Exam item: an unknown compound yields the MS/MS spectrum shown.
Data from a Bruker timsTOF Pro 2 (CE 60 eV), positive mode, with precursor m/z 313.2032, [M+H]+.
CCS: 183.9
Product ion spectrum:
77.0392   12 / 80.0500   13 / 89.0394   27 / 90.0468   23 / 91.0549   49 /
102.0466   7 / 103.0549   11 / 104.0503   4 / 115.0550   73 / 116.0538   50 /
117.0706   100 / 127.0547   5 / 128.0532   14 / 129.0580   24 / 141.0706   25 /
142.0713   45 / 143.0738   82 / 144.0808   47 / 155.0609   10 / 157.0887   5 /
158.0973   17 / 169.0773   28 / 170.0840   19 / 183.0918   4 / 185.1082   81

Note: [M+H]+ assumed; M = 313.2032 - 1.0073 = 312.1959 Da.
Of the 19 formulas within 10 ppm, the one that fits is C18H24N4O (+2.9 ppm, RDBE 9).
MS2 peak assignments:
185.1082 C12H13N2+, loss of C6H12N2O
143.0738 C10H9N+, loss of C8H16N3O
117.0706 C9H9+, loss of C9H16N4O
115.0550 C9H7+, loss of C9H18N4O
91.0549 C7H7+, loss of C11H18N4O; benzyl/tropylium
Spectrum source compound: Cc1cc(C)n(-c2ccc(CN3CCC(CC(N)=O)C3)cc2)n1, C18H24N4O.
